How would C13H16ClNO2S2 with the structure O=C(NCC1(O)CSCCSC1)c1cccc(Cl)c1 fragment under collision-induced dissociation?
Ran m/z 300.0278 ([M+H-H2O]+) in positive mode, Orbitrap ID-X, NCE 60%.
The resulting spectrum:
HIGH at m/z 99.027	138.995	145.015.
MID at m/z 61.011	84.003	85.011	104.983	111.027	116.983	129.011	139.006.
LOW at m/z 62.019.
